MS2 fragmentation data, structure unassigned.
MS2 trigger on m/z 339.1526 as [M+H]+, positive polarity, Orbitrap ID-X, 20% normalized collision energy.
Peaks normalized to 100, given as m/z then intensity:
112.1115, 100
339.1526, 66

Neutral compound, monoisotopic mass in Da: 338.1453. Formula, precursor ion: C20H23N2OS+. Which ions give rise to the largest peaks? 112.1115 C7H14N+. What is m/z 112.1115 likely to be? C7H14N+. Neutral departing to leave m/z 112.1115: C13H9NOS. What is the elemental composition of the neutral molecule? C20H22N2OS. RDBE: 11. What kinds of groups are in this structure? amide; tertiary amine; benzene ring; piperidine. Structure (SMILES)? CC1CCN(CC(=O)N2c3ccccc3Sc3ccccc32)CC1.
